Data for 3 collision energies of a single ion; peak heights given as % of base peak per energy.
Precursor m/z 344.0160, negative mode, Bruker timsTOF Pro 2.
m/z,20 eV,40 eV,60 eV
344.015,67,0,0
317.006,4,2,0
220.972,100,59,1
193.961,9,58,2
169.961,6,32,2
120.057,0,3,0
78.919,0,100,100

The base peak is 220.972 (C9H6BrN2-) when the collision energy is low and 78.919 (Br-) when it is high.
- What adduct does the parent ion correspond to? [M-H]-
- Major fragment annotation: 220.972 C9H6BrN2-; 78.919 Br-
- Write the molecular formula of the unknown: C14H12BrN5O
- What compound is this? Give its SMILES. c1c(C(=O)Nc2cnn(C)c2)cnn1-c1ccc(Br)cc1
- State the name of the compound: 1-(4-bromophenyl)-N-(1-methyl-1H-pyrazol-4-yl)-1H-pyrazole-4-carboxamide
